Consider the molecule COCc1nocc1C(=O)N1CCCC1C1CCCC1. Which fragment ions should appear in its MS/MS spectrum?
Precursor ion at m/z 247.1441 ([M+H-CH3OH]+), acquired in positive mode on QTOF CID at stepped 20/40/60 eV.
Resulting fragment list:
strong (>30%): 81.0699 247.1441
medium (5-30%): 67.0544 79.0542 95.0857 125.0346
weak (<5%): 77.0383 149.0708
CCS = 155.2
